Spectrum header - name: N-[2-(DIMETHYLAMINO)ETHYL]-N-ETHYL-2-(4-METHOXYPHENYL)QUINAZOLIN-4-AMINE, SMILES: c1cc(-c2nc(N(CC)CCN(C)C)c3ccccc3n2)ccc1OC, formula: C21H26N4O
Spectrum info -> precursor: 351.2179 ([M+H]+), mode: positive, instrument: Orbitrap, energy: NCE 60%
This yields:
Dominant (30-100%) | 72.0806
Intermediate (5-30%) | 70.0650,237.1021,262.1337,276.1132,291.1365,306.1599
Minor (0-5%) | 42.0338,44.0494,222.0785,263.1413,278.1291
